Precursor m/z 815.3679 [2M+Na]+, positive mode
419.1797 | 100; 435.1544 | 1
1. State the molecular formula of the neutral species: C20H24N6O3
2. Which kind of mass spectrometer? Bruker timsTOF Pro 2
3. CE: stepped 20/40/60 eV
4. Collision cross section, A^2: 267.5
